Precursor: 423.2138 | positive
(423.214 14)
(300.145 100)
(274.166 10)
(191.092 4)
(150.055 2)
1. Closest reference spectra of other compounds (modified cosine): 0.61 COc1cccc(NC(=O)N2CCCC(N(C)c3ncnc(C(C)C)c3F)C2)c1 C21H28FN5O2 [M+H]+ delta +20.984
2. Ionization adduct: [M+H]+
3. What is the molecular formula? C22H26N6O3
4. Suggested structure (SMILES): COc1ccccc1NC(=O)N1CCC(n2nc(-n3nc(C)cc3C)ccc2=O)CC1
5. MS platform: Orbitrap ID-X
6. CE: NCE 20
